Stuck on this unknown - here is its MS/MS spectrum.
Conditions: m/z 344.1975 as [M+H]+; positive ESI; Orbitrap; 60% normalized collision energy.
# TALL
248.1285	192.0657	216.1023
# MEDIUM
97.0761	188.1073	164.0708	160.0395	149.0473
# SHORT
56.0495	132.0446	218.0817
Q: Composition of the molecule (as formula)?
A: C19H25N3O3
Q: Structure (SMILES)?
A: COC(=O)C1=C(C)NC2=C(C(=O)CC(C)(C)C2)C1c1cnn(C)c1C
